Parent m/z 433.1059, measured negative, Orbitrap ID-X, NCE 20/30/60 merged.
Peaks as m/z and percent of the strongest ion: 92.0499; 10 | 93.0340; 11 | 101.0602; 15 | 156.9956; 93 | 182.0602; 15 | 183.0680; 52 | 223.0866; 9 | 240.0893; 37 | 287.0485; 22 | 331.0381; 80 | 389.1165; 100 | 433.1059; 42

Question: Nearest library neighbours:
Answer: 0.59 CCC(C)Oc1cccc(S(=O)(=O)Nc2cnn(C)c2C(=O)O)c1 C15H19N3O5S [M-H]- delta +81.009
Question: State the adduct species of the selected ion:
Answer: [M-H]-
Question: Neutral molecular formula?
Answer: C20H22N2O7S
Question: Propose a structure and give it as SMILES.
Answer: CC(C)(C)C(=O)Oc1ccc(S(=O)(=O)Nc2ccccc2C(=O)NCC(=O)O)cc1
Question: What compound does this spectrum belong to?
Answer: Sivelestat
